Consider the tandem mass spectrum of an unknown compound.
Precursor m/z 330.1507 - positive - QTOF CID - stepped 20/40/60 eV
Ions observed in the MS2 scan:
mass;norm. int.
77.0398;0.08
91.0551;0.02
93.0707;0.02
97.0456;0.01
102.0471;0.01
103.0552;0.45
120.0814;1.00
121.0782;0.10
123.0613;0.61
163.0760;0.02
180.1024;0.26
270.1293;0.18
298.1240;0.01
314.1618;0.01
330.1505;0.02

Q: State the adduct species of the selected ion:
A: [M+H]+
Q: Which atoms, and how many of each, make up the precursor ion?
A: C19H21FNO3+
Q: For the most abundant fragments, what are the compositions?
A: 270.1293 C17H17FNO+; 180.1024 C10H14NO2+; 123.0613 C8H8F+
Q: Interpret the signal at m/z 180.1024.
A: C10H14NO2+
Q: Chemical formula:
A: C19H20FNO3
Q: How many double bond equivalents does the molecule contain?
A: 10
Q: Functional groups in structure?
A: ester; amide; methoxy; benzene ring; aryl fluoride
Q: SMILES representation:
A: COC(=O)C(Cc1ccccc1)NC(=O)C(C)c1cccc(F)c1
Q: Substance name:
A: methyl (2S)-2-[2-(3-fluorophenyl)propanamido]-3-phenylpropanoate
